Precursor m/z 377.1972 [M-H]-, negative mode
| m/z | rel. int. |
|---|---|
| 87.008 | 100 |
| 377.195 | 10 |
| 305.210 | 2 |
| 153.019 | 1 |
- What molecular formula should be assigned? C21H30O6
- Assigned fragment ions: 87.008 C3H3O3-
- What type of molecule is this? Organoheterocyclic compounds > Naphthopyrans
- In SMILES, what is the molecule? CCC1CC2C(C)=CC3CCCCC3C2(C)C2(OC(=O)C(C)(O)OC2=O)O1
- Instrument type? Orbitrap ID-X
- CE: stepped or merged NCE 15/20/60
